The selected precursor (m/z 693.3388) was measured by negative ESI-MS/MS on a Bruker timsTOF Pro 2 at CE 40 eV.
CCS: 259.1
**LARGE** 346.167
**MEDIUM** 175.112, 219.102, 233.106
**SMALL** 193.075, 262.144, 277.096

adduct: [2M-H]-
formula: C19H25NO5
precursor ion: C38H49N2O10-
rdbe: 8
smiles: O=C(O)CC1CN(C(=O)C(OC2CCCC2)c2ccccc2)CCO1
